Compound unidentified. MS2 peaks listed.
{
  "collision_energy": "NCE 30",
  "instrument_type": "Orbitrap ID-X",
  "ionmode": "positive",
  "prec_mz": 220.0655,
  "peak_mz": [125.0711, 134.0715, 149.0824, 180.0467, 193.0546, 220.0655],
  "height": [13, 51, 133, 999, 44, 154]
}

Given [M+H]+, one obtains M = 220.0655 - 1.0073 = 219.0582 Da.
Within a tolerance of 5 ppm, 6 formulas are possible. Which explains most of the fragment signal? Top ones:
C10H15Cl2N +0.3 ppm, 84%
C9H9N5S +1.6 ppm, 99%
C8H11ClFN3O +3.4 ppm, 85%
For C9H9N5S, m/z 149.0824 corresponds to C7H9N4+; C8H11ClFN3O offers no such fragment.
C9H9N5S accounts for the largest share of fragment intensity and is selected (+1.6 ppm, RDBE 8).
Fragment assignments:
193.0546 C8H9N4S+, loss of hydrogen cyanide (CHN)
180.0467 C7H8N4S+, loss of C2H2N
149.0824 C7H9N4+, loss of C2HNS
Candidate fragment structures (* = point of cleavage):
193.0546 *CSc1nc2nc(C)cc(C)n2n1
180.0467 *Sc1nc2nc(C)cc(C)n2n1
149.0824 *c1nc2nc(C)cc(C)n2n1
With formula C9H9N5S, the structure that explains the spectrum is Cc1cc(C)n2nc(SCC#N)nc2n1.
